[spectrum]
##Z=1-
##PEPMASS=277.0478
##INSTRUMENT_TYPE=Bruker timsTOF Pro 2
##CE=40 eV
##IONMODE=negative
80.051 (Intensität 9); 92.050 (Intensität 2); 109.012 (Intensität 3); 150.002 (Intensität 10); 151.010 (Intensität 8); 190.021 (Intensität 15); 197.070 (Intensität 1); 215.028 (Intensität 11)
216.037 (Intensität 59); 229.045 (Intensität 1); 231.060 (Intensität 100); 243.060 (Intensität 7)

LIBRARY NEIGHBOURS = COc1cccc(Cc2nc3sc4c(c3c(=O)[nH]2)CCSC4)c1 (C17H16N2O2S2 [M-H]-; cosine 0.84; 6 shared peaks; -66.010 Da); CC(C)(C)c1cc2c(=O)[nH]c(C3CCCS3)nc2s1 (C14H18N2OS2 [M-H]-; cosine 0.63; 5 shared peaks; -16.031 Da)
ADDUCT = [M-H]-
CANDIDATE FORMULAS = C13H14N2OS2 (+1.2 ppm), C11H19O2PS2 (-4.8 ppm), C15H15ClOS (+6.7 ppm), C21H7F (+6.8 ppm); 54 CHNOPSFCl formulas within 10 ppm
FORMULA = C13H14N2OS2
FRAGMENTS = 243.060 C13H11N2OS-, 231.060 C12H11N2OS-, 216.037 C11H8N2OS-, 215.028 C11H7N2OS-, 190.021 C9H6N2OS-
NEUTRAL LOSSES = H2S (hydrogen sulfide) to 243.060
SMILES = CC1CC1c1nc2sc3c(c2c(=O)[nH]1)CCSC3
